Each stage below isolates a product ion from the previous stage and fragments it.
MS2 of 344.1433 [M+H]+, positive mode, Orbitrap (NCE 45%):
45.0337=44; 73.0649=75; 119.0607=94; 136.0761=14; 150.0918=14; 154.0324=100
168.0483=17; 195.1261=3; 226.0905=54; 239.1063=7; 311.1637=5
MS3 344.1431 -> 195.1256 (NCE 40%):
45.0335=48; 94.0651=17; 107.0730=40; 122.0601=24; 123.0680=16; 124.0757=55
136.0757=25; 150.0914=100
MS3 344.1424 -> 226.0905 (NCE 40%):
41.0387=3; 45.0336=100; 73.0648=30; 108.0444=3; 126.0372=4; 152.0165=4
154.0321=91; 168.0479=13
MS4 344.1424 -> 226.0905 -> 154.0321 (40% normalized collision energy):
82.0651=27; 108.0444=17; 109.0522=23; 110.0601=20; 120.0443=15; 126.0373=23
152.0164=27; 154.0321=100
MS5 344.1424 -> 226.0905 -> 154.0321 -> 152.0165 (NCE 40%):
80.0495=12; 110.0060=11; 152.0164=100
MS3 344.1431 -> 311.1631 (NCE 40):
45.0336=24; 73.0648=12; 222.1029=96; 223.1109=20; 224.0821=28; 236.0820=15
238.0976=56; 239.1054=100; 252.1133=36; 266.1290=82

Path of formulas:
C18H22N3O2S+ -(C7H5N2S)-> C11H17NO2+
C18H22N3O2S+ -(C7H6N2)-> C11H16NO2S+ -(C4H8O)-> C7H8NOS+ -(H2)-> C7H6NOS+
C18H22N3O2S+ -(HS)-> C18H21N3O2+
Suggest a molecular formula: C18H21N3O2S
How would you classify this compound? Benzimidazoles
What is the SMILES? O(C)CCCOc1ccnc(CSc2nc3ccccc3[nH]2)c1C
